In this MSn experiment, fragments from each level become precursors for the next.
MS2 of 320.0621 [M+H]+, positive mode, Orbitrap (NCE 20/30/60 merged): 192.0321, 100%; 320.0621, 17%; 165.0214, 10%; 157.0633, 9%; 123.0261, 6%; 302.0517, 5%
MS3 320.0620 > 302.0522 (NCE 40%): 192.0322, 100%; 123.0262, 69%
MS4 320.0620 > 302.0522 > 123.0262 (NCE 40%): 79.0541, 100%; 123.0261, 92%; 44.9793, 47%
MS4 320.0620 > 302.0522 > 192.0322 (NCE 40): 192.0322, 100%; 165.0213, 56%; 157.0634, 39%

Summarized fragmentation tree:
C15H15ClN3OS+ -(H2O)-> C15H13ClN3S+ -(C8H6ClN3)-> C7H7S+
C15H15ClN3OS+ -(H2O)-> C15H13ClN3S+ -(C6H6S)-> C9H7ClN3+
Formula	C15H14ClN3OS
Smiles	OC(CCNc1ncnc2ccc(Cl)cc12)c1ccsc1
